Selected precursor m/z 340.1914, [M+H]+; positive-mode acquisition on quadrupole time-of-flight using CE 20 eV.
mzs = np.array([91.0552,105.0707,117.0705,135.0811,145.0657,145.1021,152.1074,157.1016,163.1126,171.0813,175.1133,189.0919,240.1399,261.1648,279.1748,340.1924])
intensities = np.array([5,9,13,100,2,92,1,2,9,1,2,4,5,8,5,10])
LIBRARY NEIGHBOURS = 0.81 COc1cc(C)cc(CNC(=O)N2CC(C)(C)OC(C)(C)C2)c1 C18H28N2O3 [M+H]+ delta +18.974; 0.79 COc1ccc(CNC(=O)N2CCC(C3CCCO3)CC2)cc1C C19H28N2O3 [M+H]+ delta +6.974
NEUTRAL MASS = 339.1834
FORMULA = C21H25NO3
GROUPS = amide; alcohol; benzene ring
SMILES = O=C(NCc1ccc(CCO)cc1)C1CCCOC1c1ccccc1
